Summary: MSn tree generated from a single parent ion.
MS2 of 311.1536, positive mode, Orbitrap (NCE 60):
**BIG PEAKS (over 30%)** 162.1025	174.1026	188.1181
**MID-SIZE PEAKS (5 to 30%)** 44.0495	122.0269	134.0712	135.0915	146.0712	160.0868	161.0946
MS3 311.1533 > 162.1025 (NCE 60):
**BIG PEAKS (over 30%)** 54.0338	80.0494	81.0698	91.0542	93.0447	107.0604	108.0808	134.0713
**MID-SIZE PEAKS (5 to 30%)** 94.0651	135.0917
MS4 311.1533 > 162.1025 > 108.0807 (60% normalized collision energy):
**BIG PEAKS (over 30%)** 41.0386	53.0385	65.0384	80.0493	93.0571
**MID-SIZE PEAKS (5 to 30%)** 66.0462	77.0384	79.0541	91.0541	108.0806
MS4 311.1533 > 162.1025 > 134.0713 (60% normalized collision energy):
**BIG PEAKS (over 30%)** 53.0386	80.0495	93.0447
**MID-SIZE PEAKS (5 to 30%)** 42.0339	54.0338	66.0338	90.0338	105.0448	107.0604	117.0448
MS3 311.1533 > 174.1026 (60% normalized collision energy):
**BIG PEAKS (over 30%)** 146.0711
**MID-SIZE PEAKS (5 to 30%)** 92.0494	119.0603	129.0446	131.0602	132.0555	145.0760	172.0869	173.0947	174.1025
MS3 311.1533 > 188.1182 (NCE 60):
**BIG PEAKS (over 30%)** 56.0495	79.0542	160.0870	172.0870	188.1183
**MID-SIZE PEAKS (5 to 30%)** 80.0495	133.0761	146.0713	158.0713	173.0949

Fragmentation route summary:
C14H23N4O2S+ -(C5H11NO2S)-> C9H12N3+ -(C2H2N2)-> C7H10N+
C14H23N4O2S+ -(C5H11NO2S)-> C9H12N3+ -(C2H4)-> C7H8N3+
C14H23N4O2S+ -(C4H11NO2S)-> C10H12N3+
C14H23N4O2S+ -(C3H9NO2S)-> C11H14N3+
Ionization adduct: [M+H]+
What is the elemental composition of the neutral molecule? C14H22N4O2S
Can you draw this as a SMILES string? N1(c2ncnc3c2CCCC3)CC(CN(C)S(C)(=O)=O)C1
